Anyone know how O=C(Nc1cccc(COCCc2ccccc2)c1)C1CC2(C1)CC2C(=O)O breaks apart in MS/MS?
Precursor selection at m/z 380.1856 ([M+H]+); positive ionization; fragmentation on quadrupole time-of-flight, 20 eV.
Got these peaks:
105.070|46  106.066|68  109.066|72  146.061|48  170.061|44  184.113|56  198.092|68  210.129|281  212.108|360  222.093|70  228.103|39  230.118|167  236.108|56  240.103|363  248.108|45  258.113|1000  316.171|190  334.181|187  344.165|113  362.177|352
CCS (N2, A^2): 191.8
